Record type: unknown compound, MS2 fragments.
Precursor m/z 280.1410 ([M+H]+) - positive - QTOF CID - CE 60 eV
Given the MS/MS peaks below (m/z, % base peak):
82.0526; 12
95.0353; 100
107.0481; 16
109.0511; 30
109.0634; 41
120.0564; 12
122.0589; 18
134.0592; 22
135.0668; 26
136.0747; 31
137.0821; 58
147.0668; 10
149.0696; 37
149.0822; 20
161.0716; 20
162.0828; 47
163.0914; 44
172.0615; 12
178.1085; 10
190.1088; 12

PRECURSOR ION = C12H18N5O3+
FORMULA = C12H17N5O3
GROUPS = carboxylic acid; alcohol; aniline nitrogen; pyrimidine
SMILES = CCCc1cc(NCC(C)(O)C(=O)O)n2ncnc2n1
NAME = 2-hydroxy-2-methyl-3-({5-propyl-[1,2,4]triazolo[1,5-a]pyrimidin-7-yl}amino)propanoic acid
